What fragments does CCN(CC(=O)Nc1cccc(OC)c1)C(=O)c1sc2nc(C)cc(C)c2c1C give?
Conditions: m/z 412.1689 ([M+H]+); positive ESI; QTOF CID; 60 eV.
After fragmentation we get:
131.074 70
132.081 172
143.073 93
144.081 275
176.054 580
178.064 145
204.049 999
206.049 76
CCS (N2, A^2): 199.3
